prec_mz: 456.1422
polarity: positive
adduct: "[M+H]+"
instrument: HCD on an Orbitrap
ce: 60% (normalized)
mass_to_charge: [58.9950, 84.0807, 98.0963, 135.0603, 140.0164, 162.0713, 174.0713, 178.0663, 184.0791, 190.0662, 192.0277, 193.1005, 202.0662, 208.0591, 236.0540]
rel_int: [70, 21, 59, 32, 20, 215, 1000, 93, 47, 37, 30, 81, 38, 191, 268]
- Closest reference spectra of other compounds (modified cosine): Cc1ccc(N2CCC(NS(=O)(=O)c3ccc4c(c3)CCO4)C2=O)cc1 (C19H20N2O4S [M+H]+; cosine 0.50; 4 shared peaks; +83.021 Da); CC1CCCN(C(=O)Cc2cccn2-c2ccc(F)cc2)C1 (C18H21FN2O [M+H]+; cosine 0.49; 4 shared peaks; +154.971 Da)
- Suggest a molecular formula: C20H26FN3O4S2
- Formula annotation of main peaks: 236.0540 C12H11FNOS+; 208.0591 C11H11FNS+; 193.1005 C7H17N2O2S+; 178.0663 C10H9FNO+; 174.0713 C11H9FN+; 162.0713 C10H9FN+; 98.0963 C6H12N+; 58.9950 C2H3S+
- Structure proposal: CS(=O)(=O)NCC1CCCCN1C(=O)C1CSC2(c3ccc(F)cc3)CCC(=O)N12
